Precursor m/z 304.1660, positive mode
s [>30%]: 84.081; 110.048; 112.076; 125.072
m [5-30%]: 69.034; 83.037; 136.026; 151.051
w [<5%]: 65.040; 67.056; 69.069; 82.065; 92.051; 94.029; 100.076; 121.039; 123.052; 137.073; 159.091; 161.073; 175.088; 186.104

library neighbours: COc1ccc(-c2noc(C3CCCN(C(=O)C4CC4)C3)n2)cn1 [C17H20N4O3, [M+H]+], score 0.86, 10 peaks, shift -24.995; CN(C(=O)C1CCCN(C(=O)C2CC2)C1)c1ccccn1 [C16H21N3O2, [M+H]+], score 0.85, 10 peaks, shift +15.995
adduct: [M+H]+
candidate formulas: C16H21N3O3 (+1.4 ppm), C13H25ClF3NO (+3.5 ppm), C10H23F2N3O5 (-6.1 ppm), C9H18FN9O2 (+6.5 ppm), C16H21F4N (-7.6 ppm); 20 CHNOPSFCl formulas within 10 ppm
formula: C16H21N3O3
diagnostic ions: 84.081 = tetrahydropyridinium (piperidine type)
smiles: COc1ccncc1NC(=O)C1CCCN(C(=O)C2CC2)C1
name: 1-cyclopropanecarbonyl-N-(4-methoxypyridin-3-yl)piperidine-3-carboxamide
instrument: Bruker timsTOF Pro 2
collision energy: 60 eV
ccs: 168.9
